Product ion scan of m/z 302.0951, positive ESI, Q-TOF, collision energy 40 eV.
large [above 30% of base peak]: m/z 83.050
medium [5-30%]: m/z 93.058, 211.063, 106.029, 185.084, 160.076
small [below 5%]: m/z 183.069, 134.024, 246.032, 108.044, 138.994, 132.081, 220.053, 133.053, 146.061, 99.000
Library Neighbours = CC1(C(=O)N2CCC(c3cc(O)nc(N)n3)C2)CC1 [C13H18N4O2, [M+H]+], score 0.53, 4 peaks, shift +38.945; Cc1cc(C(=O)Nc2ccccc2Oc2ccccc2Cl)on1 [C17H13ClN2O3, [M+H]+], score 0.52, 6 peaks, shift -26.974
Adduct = [M+H]+
Candidate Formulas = C10H15F4N3OS (+2.1 ppm), C17H16ClNO2 (+2.9 ppm), C11H18ClF2NO4 (-4.7 ppm), C8H20N3O5PS (+5.6 ppm); 44 CHNOPSFCl formulas within 10 ppm
Formula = C17H16ClNO2
Fragments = 211.063 C13H9NO2+, 185.084 C12H11NO+, 183.069 C12H9NO+, 160.076 C10H10NO+, 134.024 C7H4NO2+, 106.029 C6H4NO+, 93.058 C6H7N+, 83.050 C5H7O+
Smiles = CC1CC1C(=O)Nc1ccccc1Oc1ccccc1Cl
Name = N-[2-(2-chlorophenoxy)phenyl]-2-methylcyclopropane-1-carboxamide
